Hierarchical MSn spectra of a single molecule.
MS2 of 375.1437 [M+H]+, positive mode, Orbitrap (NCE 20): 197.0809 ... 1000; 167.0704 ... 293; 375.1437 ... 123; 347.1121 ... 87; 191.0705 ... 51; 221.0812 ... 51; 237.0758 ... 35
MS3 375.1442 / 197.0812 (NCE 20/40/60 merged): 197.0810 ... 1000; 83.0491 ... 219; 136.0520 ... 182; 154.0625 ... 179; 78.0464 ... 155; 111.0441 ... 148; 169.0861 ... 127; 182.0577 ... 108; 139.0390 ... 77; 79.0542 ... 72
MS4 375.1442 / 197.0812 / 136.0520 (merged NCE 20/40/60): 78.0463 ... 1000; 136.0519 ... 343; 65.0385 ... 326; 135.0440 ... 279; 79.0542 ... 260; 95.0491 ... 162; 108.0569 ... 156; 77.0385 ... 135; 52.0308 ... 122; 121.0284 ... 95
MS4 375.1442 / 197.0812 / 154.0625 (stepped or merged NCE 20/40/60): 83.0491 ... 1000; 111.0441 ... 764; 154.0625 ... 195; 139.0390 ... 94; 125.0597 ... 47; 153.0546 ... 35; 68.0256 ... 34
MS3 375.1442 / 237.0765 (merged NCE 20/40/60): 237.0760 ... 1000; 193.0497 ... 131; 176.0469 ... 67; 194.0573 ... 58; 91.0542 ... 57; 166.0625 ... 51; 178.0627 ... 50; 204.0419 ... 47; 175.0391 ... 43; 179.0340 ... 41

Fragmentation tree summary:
C20H23O7+, minus C10H10O3 gives C10H13O4+, minus C2H5O2 gives C8H8O2+
C20H23O7+, minus C10H10O3 gives C10H13O4+, minus C2H3O gives C8H10O3+
C20H23O7+, minus C8H10O2 gives C12H13O5+
1. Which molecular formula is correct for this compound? C20H22O7
2. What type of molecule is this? Furanoisoflavonoids
3. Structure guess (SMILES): COc1cc2c(cc1OC)C1Oc3c(cc(OC)c(OC)c3OC)C1CO2
4. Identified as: 2,3,8,9,10-pentamethoxy-6a,11a-dihydro-6H-[1]benzofuro[3,2-c]chromene
